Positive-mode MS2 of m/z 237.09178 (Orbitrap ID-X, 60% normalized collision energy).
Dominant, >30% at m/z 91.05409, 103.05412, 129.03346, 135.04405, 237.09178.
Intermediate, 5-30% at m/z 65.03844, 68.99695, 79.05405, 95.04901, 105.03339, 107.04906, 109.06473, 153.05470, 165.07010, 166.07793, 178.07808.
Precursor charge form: [M+H]+
Best-fit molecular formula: C16H12O2
Q: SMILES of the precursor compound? Cc1ccc2oc(-c3ccccc3)cc(=O)c2c1
Compound: 6-Methylflavone
